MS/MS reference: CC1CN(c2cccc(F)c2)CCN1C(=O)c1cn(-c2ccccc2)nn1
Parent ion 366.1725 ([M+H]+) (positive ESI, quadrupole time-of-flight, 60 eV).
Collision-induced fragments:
77.039 = 31% C6H5+, 91.055 = 32%, 95.030 = 14% C6H4F+, 104.050 = 19%, 106.066 = 21%, 116.051 = 26%, 117.059 = 33%, 118.066 = 20% C8H8N+,
122.042 = 24% C7H5FN+, 128.052 = 17%, 130.066 = 27%, 135.050 = 11% C8H6FN+, 136.057 = 12% C8H7FN+, 144.045 = 22%, 146.061 = 100%, 150.073 = 10% C9H9FN+
